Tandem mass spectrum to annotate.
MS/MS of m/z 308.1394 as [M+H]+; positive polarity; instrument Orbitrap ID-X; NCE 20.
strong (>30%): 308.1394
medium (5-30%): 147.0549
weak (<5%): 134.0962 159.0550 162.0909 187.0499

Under [M+H]+, neutral M equals 308.1394 - 1.0073 = 307.1321 Da.
5 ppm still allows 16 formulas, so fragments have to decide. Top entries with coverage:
C18H17N3O2 +0.2 ppm, 100%
C11H22F4NO2P -1.0 ppm, 80%
C13H18ClN7 +2.9 ppm, 100%
C12H23Cl2N5 -3.0 ppm, 69%
C15H18FN3O3 -3.6 ppm, 100%
Both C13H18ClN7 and C18H17N3O2 rationalize the MS/MS pattern to the same extent, and the correct formula is C18H17N3O2 (+0.2 ppm, RDBE 12).
Going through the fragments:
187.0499 C10H7N2O2+, loss of C8H11N
147.0549 C8H7N2O+, loss of C10H11NO
Substructure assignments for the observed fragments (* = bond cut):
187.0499 *C(=O)Cn1cnc2ccccc2c1=O
147.0549 *n1cnc2ccccc2c1=O
Correct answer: Cc1cc(C)cc(NC(=O)Cn2cnc3ccccc3c2=O)c1 with formula C18H17N3O2
